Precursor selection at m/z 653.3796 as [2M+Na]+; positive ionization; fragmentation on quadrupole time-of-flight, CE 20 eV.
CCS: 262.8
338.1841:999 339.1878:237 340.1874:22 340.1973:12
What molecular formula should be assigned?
C18H25N3O2
